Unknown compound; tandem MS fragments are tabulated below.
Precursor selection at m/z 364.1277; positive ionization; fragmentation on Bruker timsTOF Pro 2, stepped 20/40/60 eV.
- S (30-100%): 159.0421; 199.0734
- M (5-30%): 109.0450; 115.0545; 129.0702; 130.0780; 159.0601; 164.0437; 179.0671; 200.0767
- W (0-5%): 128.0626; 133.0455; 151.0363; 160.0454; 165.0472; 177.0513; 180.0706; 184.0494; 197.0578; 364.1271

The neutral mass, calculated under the [M+H]+ assumption, is 364.1277 - 1.0073 = 363.1204 Da.
Accurate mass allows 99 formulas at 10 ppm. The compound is C18H16F3N3O2 (+2.6 ppm, 11 rings plus double bonds).
Product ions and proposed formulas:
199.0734 C11H10F3+, loss of C7H7N3O2
179.0671 C11H9F2+, loss of C7H8FN3O2
159.0601 C11H8F+, loss of C7H9F2N3O2
159.0421 C8H6F3+, loss of C10H11N3O2
129.0702 C10H9+, loss of C8H8F3N3O2
Pretty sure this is FC(F)(F)c1cccc(C(NCc2nc(-c3ccco3)no2)C2CC2)c1 - formula checks out as C18H16F3N3O2.
